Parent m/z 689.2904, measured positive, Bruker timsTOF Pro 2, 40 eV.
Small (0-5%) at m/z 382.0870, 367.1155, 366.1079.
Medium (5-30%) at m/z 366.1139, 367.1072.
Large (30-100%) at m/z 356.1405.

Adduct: [2M+Na]+
Formula: C17H23N3O2S
Precursor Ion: C34H46N6NaO4S2+
